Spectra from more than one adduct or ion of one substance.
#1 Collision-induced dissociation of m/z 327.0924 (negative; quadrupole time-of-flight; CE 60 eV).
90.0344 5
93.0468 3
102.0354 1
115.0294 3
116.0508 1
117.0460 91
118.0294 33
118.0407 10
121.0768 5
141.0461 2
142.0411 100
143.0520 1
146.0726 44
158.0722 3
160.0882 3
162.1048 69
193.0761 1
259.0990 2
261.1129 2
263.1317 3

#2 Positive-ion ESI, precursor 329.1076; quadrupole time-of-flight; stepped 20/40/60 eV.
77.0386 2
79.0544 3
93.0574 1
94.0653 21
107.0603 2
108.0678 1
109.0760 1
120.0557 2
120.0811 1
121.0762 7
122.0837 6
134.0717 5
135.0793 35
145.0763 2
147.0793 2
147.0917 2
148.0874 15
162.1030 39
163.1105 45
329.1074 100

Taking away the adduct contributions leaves 328.0997 from 327.0924 as [M-H]-, 328.1003 from 329.1076 as [M+H]+.
formula	C16H16N4O2S
fragments	from the [M-H]- precursor, 162.1048 C9H12N3-; 146.0726 C8H8N3-; 118.0407 C6H4N3-; 117.0460 C7H5N2-; 90.0344 C6H4N-
smiles	Cc1nc(NS(=O)(=O)c2ccc(C#N)cc2)nc2c1CCCC2
name	4-cyano-N-(4-methyl-5,6,7,8-tetrahydroquinazolin-2-yl)benzene-1-sulfonamide
